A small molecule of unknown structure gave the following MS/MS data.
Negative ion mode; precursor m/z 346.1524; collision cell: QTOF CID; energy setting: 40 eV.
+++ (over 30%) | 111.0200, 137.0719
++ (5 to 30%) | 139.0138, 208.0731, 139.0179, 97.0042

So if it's [M-H]-, the molecule itself is 346.1524 + 1.0073 = 347.1597 Da.
The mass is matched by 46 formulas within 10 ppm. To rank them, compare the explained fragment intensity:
C16H21N5O4 +0.9 ppm, 100%
C10H22N9O3P +3.9 ppm, 100%
C13H22FN5O5 -2.4 ppm, 96%
C11H22ClN9O2 +3.4 ppm, 96%
C14H26N3O5P -3.8 ppm, 96%
Tied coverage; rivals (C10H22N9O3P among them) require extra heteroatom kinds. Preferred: C16H21N5O4, +0.9 ppm, RDBE 9.
Fragment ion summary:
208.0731 C9H10N3O3-, loss of C7H10N2O
139.0138 C5H3N2O3-, loss of C11H17N3O
137.0719 C7H9N2O-, loss of C9H11N3O3
111.0200 C4H3N2O2-, loss of C12H17N3O2
97.0042 C3HN2O2-, loss of C13H19N3O2
Structural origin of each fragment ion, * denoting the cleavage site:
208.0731 *C1CCN(C(=O)CN2CC(=O)NC2=O)C1
139.0138 *C(=O)CN1CC(=O)NC1=O
137.0719 *Oc1cccnc1N(C)C
111.0200 *CN1CC(=O)NC1=O
The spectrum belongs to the C16H21N5O4 compound CN(C)c1ncccc1OC1CCN(C(=O)CN2CC(=O)NC2=O)C1.
